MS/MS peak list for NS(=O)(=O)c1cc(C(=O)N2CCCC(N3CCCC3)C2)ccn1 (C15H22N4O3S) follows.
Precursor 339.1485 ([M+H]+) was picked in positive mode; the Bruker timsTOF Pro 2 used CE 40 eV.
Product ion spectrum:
84.081	3	C5H10N+
93.045	7	C5H5N2+
94.030	5
121.040	3	C6H5N2O+
150.066	5
157.008	7	C5H5N2O2S+
176.081	2
185.002	100	C6H5N2O3S+
186.997	3
187.087	28	C11H11N2O+
204.113	8	C11H14N3O+
268.076	31	C11H14N3O3S+
